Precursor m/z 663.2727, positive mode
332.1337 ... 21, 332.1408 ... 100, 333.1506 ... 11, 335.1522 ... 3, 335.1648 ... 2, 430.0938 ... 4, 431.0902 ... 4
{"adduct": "[2M+H]+", "formula": "C20H17N3O2", "instrument": "Bruker timsTOF Pro 2", "collision_energy": "20 eV"}
